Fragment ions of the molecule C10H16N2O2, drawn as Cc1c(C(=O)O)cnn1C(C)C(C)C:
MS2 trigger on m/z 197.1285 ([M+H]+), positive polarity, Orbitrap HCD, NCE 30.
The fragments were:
| m/z | intensità | assegnazione |
| --- | --- | --- |
| 41.039 | 142 | C3H5+ |
| 43.054 | 243 | C3H7+ |
| 55.054 | 215 | C4H7+ |
| 69.033 | 28 |  |
| 71.085 | 314 | C5H11+ |
| 83.049 | 480 |  |
| 83.060 | 156 | C4H7N2+ |
| 97.076 | 390 | C5H9N2+ |
| 107.000 | 58 | C5HNO2+ |
| 109.039 | 27 | C5H5N2O+ |
| 111.091 | 161 | C6H11N2+ |
| 123.092 | 111 | C7H11N2+ |
| 127.050 | 1000 | C5H7N2O2+ |
| 137.107 | 28 | C8H13N2+ |
| 141.066 | 31 | C6H9N2O2+ |
| 151.123 | 257 | C9H15N2+ |
| 179.118 | 127 | C10H15N2O+ |
| 197.129 | 91 | C10H17N2O2+ |
